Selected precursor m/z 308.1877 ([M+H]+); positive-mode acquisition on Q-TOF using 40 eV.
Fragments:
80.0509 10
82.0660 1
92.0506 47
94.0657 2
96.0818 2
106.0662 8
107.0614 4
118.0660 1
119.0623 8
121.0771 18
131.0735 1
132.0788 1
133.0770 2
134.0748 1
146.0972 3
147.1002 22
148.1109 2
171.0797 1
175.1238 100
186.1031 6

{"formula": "C18H21N5", "groups": "tertiary amine, aniline nitrogen, nitrile, pyridine, piperidine", "smiles": "C1CC(N(C)c2ccc(C#N)cn2)CCN1Cc1ccncc1", "name": "6-[methyl({1-[(pyridin-4-yl)methyl]piperidin-4-yl})amino]pyridine-3-carbonitrile"}
